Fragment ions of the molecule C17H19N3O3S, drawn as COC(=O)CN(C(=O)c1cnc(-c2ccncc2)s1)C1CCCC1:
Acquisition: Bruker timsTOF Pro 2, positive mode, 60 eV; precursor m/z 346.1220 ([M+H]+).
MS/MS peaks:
105.046 <1.00>
119.061 <0.02>
136.022 <0.03>
162.026 <0.72> [C8H6N2S+]
163.033 <0.45> [C8H7N2S+]
190.020 <0.04> [C9H6N2OS+]
190.044 <0.03> [C9H8N3S+]
218.039 <0.36> [C10H8N3OS+]
Ion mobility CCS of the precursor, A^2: 191.2
